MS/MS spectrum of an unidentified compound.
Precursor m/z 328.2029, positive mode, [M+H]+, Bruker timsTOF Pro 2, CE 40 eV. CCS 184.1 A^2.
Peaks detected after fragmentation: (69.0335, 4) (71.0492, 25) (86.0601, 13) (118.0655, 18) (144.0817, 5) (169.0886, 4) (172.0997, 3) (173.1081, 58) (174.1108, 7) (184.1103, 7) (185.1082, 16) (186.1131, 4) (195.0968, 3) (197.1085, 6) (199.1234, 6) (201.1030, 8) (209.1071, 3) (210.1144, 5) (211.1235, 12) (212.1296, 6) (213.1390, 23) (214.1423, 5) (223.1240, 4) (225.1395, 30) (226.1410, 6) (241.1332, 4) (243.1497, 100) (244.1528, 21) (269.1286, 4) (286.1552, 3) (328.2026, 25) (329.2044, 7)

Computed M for [M+H]+: 328.2029 - 1.0073 = 327.1956
10 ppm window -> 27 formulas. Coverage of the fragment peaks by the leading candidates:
C17H30NO3P -2.2 ppm, 85%
C10H27FN7O2P +2.6 ppm, 78%
C19H25N3O2 +2.9 ppm, 87%
C9H23F2N9O2 +4.1 ppm, 77%
C12H22FN9O +7.6 ppm, 85%
C19H25N3O2 accounts for the largest share of fragment intensity and is selected (+2.9 ppm, RDBE 9).
Peak-by-peak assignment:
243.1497 C15H19N2O+, loss of C4H7NO
225.1395 C15H17N2+, loss of C4H9NO2
213.1390 C14H17N2+, loss of C5H9NO2
185.1082 C12H13N2+, loss of C7H13NO2
173.1081 C11H13N2+, loss of C8H13NO2
86.0601 C4H8NO+, loss of C15H18N2O
71.0492 C4H7O+, loss of C15H19N3O
Output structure Cc1nn(-c2ccccc2)c(C)c1C1OCCC1C(=O)NC(C)C, formula C19H25N3O2.
